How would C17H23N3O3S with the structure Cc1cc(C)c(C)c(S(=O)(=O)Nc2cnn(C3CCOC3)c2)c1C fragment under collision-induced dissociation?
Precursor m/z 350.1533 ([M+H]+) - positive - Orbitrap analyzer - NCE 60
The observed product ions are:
41.0384:0.06;43.0540:0.06;55.0288:0.05;56.0366:0.12;57.0444:0.18;
69.0331:0.39;71.0487:0.54;82.0395:0.06;83.0473:0.08;84.0551:1.00;
95.0473:0.03;96.0552:0.10;98.0595:0.11;122.0708:0.40;123.0786:0.22;
124.0501:0.07;133.1008:0.06;134.0708:0.03;135.1164:0.04;153.0891:0.05
